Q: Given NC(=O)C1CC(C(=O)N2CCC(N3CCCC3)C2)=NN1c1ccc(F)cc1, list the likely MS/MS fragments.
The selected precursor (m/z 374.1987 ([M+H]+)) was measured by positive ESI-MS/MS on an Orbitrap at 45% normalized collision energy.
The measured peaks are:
70.0650,4(C4H8N+) 82.0651,5(C5H8N+) 84.0807,6(C5H10N+) 96.0443,4(C5H6NO+) 122.0401,15(C7H5FN+) 124.1121,10(C8H14N+) 139.0866,64(C7H11N2O+) 162.0589,6(C9H7FN2+) 163.0667,4(C9H8FN2+) 167.1180,14(C9H15N2O+) 207.0567,17 234.0676,100(C11H9FN3O2+)
